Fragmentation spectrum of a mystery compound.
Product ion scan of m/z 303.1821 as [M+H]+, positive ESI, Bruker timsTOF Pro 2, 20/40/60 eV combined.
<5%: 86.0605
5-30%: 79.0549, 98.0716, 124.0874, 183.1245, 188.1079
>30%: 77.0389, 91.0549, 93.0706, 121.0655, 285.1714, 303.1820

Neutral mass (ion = [M+H]+): 303.1821 - 1.0073 = 302.1748 Da.
Q: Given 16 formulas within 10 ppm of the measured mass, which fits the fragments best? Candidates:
C16H22N4O2 +1.8 ppm, 100%
C13H23FN4O3 -2.0 ppm, 100%
C9H19FN10O +6.9 ppm, 100%
Fragment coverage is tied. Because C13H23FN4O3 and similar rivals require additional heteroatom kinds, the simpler C16H22N4O2 is chosen (+1.8 ppm; RDBE 8).
Product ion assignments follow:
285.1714 C16H21N4O+, loss of water (H2O)
188.1079 C12H14NO+, loss of C4H9N3O
183.1245 C8H15N4O+, loss of C8H8O
121.0655 C8H9O+, loss of C8H14N4O
93.0706 C7H9+, loss of C9H14N4O2
91.0549 C7H7+, loss of C9H16N4O2; benzyl/tropylium
77.0389 C6H5+, loss of C10H18N4O2; phenyl
Possible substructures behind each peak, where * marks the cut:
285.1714 *Cc1ccc(CN2CCOC(c3nncn3CC)C2)cc1
188.1079 *Cc1ccc(CN2CCOC(*)C2)cc1
183.1245 *N1CCOC(c2nncn2CC)C1
121.0655 *Cc1ccc(CO)cc1
We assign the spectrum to (4-{[2-(4-ethyl-4H-1,2,4-triazol-3-yl)morpholin-4-yl]methyl}phenyl)methanol, formula C16H22N4O2, SMILES CCn1cnnc1C1CN(Cc2ccc(CO)cc2)CCO1.
